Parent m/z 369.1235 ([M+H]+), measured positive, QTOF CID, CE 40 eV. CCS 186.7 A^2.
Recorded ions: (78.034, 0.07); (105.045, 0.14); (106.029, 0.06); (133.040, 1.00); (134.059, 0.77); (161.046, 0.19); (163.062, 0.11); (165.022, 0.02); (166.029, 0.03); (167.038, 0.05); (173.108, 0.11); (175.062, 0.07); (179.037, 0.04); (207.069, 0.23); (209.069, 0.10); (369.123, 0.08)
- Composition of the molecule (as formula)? C18H17ClN6O
- What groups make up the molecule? amide; aniline nitrogen; benzene ring; pyridine; aryl chloride
- SMILES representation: Cn1nnc2cc(C(=O)N3CCN(C4CC4)c4cc(Cl)ccc43)cnc21
